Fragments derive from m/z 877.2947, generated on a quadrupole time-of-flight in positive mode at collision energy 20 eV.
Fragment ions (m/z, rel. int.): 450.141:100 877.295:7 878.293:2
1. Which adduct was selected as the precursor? [2M+Na]+
2. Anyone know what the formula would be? C20H21F4N3O3
3. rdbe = 10
